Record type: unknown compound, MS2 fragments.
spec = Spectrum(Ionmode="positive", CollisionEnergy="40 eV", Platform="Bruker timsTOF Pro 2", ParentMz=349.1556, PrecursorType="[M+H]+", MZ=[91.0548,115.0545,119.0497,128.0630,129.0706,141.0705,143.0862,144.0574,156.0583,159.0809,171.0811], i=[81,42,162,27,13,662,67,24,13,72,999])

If [M+H]+ is correct, the neutral compound is 349.1556 - 1.0073 = 348.1483 Da.
Formula: C21H20N2O3, +2.7 ppm, RDBE 13 (one of 69 candidates at 10 ppm).
Given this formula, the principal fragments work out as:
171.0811 C12H11O+, loss of C9H10N2O2
159.0809 C11H11O+, loss of C10H10N2O2
143.0862 C11H11+, loss of C10H10N2O3
141.0705 C11H9+, loss of C10H12N2O3
119.0497 C8H7O+, loss of C13H14N2O2
115.0545 C9H7+, loss of C12H14N2O3
91.0548 C7H7+, loss of C14H14N2O3; benzyl/tropylium
Substructures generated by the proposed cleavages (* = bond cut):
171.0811 *Cc1c(OC)ccc2ccccc12
159.0809 *c1c(OC)ccc2ccccc12
143.0862 *Cc1c(*)ccc2ccccc12
141.0705 *Cc1c(*)ccc2ccccc12
This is 3-(2,3-dihydro-1-benzofuran-3-yl)-1-[(2-methoxynaphthalen-1-yl)methyl]urea (C21H20N2O3): COc1ccc2ccccc2c1CNC(=O)NC1COc2ccccc21
